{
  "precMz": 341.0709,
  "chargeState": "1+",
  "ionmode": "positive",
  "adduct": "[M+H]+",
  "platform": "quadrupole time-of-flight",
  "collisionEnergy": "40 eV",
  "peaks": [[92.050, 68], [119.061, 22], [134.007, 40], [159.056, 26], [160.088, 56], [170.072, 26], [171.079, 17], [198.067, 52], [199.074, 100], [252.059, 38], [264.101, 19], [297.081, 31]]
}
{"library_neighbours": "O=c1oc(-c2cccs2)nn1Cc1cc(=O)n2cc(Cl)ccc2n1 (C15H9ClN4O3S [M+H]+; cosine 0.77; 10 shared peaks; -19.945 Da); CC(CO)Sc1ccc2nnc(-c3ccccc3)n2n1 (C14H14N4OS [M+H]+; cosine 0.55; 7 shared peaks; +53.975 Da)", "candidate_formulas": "C16H12N4O3S (+1.8 ppm), C14H17N2O4PS (-3.1 ppm), C14H14F5O2P (-4.5 ppm), C11H15F6O3P (-7.9 ppm); 118 CHNOPSFCl formulas within 10 ppm", "formula": "C16H12N4O3S", "fragments": "297.081 C15H13N4OS+; 159.056 C9H7N2O+; 119.061 C7H7N2+", "rdbe": "13", "smiles": "c1ccsc1-c1nn(Cc2cc(=O)n3cccc(C)c3n2)c(=O)o1"}
